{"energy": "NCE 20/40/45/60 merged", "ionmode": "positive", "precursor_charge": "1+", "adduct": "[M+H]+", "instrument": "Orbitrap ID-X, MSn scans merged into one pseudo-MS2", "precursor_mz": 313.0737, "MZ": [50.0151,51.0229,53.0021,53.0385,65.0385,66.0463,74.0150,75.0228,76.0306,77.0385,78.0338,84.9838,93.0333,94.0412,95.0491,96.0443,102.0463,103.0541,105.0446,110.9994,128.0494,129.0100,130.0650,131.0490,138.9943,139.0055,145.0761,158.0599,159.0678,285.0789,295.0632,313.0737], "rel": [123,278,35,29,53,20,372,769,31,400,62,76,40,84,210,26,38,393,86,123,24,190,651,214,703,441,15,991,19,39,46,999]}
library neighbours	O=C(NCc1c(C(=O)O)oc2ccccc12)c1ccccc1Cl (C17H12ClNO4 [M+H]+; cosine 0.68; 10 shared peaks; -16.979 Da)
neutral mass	312.0666
candidate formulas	C16H13N2O3P (+0.1 ppm), C17H13ClN2O2 (-0.4 ppm), C14H16O6S (-1.1 ppm), C10H12F4N4OS (-1.2 ppm), C11H18Cl2F4O (-2.1 ppm); 33 CHNOPSFCl formulas within 5 ppm
formula	C17H13ClN2O2
fragments	158.0599 C10H8NO+; 138.9943 C7H4ClO+; 130.0650 C9H8N+; 110.9994 C6H4Cl+; 77.0385 C6H5+; 75.0228 C6H3+; 74.0150 C6H2+; 51.0229 C4H3+
diagnostic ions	77.0385 = phenyl
rdbe	12
smiles	O=C(NCc1ccc(-c2ccco2)nc1)c1ccccc1Cl
